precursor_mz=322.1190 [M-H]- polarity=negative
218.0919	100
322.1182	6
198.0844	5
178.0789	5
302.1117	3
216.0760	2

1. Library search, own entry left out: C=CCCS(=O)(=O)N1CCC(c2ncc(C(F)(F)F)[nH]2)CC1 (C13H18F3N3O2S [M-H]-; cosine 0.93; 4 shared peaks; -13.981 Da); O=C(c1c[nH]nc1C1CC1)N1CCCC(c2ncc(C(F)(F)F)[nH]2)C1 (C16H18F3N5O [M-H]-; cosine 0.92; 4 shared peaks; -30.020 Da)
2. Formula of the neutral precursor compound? C13H17F4N3O2
3. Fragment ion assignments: 302.1117 C13H15F3N3O2-; 198.0844 C9H10F2N3-; 178.0789 C9H9FN3-
4. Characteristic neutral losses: FH (hydrogen fluoride) to 302.1117
5. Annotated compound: 3-fluoropropyl 4-[5-(trifluoromethyl)-1H-imidazol-2-yl]piperidine-1-carboxylate
6. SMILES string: O=C(OCCCF)N1CCC(c2ncc(C(F)(F)F)[nH]2)CC1
7. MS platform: Bruker timsTOF Pro 2
8. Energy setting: 40 eV
9. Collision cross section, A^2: 174.3
